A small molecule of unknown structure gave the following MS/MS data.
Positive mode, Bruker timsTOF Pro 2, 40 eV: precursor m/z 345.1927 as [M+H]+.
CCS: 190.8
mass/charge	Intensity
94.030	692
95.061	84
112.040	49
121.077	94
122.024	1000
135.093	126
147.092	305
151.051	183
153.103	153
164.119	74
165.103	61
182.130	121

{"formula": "C18H24N4O3", "groups": "amide, alcohol, pyridine, pyrrolidine, pyrazole", "smiles": "C1(c2cnn(C)c2)CN(C(=O)c2ccc(OC(C)C)cn2)CC1CO"}
